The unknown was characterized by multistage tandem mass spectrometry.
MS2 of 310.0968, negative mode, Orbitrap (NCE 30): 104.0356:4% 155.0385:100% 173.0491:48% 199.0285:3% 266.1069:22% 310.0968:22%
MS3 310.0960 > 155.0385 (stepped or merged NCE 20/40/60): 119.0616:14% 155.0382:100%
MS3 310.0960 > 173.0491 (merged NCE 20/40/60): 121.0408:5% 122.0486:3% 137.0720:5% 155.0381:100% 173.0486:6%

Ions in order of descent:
C14H17ClN3O3- -(C7H9NO3)-> C7H8ClN2-
Question: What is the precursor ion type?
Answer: [M-H]-
Question: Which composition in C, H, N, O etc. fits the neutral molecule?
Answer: C14H18ClN3O3
Question: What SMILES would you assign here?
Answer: CC(C)c1ncc(Cl)c(C(=O)N2CCC(C)(C(=O)O)C2)n1
Question: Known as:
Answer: 1-[5-chloro-2-(propan-2-yl)pyrimidine-4-carbonyl]-3-methylpyrrolidine-3-carboxylic acid
